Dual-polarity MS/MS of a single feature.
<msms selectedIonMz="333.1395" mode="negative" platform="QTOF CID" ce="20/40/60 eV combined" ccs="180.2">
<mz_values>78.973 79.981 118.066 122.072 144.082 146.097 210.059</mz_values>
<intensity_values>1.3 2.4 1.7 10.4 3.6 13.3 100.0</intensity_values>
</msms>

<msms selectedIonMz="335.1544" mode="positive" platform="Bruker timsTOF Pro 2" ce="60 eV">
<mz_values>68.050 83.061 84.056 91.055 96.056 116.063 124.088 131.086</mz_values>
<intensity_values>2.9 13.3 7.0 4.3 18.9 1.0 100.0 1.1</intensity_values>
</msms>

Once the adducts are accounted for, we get 334.1468 from 333.1395 as [M-H]-, 334.1471 from 335.1544 as [M+H]+.
1. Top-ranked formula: C16H22N4O2S
2. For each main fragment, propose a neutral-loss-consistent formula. from the [M+H]+ precursor, 124.088 C6H10N3+; 91.055 C7H7+; 84.056 C3H6N3+
3. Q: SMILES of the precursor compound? Cc1nc(C(C)(C)NS(=O)(=O)c2ccc3c(c2)CCCC3)n[nH]1
